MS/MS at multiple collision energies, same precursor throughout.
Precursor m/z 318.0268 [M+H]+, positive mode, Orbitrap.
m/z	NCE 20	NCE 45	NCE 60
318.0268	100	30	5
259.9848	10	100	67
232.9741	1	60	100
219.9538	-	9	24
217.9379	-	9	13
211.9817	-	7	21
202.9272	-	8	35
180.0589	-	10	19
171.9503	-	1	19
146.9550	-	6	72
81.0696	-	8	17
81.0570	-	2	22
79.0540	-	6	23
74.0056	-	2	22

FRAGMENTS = 259.9848 C8H11BrN3S+, 219.9538 C5H7BrN3S+, 217.9379 C5H5BrN3S+, 211.9817 C7H7BrN3+, 202.9272 C5H4BrN2S+, 180.0589 C8H10N3S+, 171.9503 C4H3BrN3+, 81.0696 C6H9+
FORMULA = C11H16BrN3OS
SMILES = CSc1ncc(Br)c(N2CC(C)OC(C)C2)n1
